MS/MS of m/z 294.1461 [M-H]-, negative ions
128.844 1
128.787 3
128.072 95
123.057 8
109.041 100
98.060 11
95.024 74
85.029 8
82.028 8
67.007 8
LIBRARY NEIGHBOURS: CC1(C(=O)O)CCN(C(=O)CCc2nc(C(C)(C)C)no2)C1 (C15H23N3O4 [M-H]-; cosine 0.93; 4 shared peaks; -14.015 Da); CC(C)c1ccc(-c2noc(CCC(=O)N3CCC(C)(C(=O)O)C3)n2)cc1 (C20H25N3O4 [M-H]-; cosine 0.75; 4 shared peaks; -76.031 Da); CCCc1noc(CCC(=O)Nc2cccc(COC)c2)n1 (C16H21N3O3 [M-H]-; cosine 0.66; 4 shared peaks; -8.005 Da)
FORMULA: C14H21N3O4
RDBE: 6
SMILES: CC(C)c1noc(CCC(=O)N2CCC(C)(C(=O)O)C2)n1
INSTRUMENT: Bruker timsTOF Pro 2
COLLISION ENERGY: 60 eV
CCS: 191.2
